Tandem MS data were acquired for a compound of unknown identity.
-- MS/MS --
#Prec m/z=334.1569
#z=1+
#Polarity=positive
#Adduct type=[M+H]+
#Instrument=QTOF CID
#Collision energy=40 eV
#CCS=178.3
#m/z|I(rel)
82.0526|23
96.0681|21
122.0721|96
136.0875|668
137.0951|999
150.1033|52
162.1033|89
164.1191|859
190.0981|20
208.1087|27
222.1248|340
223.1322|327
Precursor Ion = C17H21FN3O3+
Fragments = 136.0875 C7H10N3+
Formula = C17H20FN3O3
Rdbe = 9
Groups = ester, methoxy, benzene ring, aryl fluoride
Smiles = COC(=O)C1CCc2nnc(C(C)Oc3ccc(F)cc3)n2CC1
